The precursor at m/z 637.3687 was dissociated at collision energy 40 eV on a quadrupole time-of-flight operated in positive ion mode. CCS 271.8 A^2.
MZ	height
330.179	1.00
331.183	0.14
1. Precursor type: [2M+Na]+
2. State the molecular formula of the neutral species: C16H25N3O3
3. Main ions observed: 330.179 C16H25N3NaO3+
